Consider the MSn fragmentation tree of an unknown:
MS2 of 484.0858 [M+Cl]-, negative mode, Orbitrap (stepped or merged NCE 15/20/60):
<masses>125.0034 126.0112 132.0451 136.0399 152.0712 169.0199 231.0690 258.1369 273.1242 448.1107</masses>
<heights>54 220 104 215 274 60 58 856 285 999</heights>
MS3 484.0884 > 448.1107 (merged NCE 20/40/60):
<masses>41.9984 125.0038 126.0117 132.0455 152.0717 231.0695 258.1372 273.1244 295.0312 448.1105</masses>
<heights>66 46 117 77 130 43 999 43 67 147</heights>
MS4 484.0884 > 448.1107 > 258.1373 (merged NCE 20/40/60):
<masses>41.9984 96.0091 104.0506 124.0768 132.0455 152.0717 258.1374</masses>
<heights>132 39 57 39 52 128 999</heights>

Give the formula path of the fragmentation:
C21H24Cl2N3O4S- -(ClH)-> C21H23ClN3O4S-
FORMULA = C21H24ClN3O4S
SMILES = CCC1CC(C(=O)Nc2ccc(C)c(S(=O)(=O)Nc3ccc(Cl)cc3)c2)CC(=O)N1
